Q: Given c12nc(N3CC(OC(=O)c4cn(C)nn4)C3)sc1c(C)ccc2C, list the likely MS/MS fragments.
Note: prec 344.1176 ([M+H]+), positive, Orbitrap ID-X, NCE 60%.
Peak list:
intense (> 30 %):
217.0793, 190.0683, 177.0605, 162.0368
moderate (5–30 %):
178.0557, 164.0526, 137.0416, 82.0283
